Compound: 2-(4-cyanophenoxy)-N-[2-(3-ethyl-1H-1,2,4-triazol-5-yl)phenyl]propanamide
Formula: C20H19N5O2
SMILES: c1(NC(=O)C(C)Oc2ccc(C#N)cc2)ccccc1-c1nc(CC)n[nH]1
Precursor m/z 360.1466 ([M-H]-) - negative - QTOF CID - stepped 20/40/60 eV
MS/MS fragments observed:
ABUNDANT (>30%) | 118.0302 [C7H4NO-]
LESS ABUNDANT (5-30%) | 360.1460 [C20H18N5O2-], 288.1255 [C17H14N5-], 241.1092 [C13H13N4O-], 187.0989 [C10H11N4-]
LOW ABUNDANCE (<5%) | 188.0859, 213.1145 [C12H13N4-], 90.0349 [C6H4N-]
CCS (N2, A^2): 190.1
